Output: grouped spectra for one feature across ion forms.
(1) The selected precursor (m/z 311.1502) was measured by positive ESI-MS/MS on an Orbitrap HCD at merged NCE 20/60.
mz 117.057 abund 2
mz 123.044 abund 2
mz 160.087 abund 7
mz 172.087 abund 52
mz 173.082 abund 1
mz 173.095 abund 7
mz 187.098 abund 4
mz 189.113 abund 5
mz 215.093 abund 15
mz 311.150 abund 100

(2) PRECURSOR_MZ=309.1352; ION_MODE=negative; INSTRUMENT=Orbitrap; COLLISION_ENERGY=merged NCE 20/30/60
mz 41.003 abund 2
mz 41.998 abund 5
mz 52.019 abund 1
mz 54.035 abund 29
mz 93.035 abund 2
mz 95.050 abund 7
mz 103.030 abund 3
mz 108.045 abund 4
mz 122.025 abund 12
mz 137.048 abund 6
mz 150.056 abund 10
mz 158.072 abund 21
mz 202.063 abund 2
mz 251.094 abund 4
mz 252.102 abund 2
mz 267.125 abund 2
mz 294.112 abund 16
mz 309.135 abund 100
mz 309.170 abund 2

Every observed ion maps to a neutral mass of 310.1429 from 311.1502 as [M+H]+; 310.1425 from 309.1352 as [M-H]-.
Formula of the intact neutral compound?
C17H18N4O2
Major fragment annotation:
from the [M-H]- precursor, 294.112 C16H14N4O2-, 158.072 C9H8N3-, 150.056 C8H8NO2-, 122.025 C6H4NO2-, 95.050 C6H7O-
Report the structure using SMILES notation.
Cc1cc(C(=O)NCc2cc(-c3ccncc3)nn2C)c(C)o1
